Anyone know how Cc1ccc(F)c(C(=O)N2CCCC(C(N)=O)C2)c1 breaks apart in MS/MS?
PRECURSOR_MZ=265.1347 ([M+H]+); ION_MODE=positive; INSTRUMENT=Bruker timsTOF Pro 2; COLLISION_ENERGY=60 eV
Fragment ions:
strong (>30%): 83.0293 109.0452 [C7H6F+] 137.0403 [C8H6FO+]
medium (5-30%): 89.0387 [C7H5+]
